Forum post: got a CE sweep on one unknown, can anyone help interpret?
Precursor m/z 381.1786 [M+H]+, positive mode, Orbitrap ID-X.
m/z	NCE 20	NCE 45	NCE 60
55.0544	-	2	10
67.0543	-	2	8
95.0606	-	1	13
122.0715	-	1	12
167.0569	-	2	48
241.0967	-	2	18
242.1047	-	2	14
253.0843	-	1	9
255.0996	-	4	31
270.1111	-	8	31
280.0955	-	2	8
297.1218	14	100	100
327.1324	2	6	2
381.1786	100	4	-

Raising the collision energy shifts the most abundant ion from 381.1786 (C18H21N8O2+) to 297.1218 (C13H13N8O+).
- Molecular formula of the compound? C18H20N8O2
- Predicted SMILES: Cc1cc2ncnn2cc1Nc1ncc2c(n1)n(C1CCOCC1)c(=O)n2C
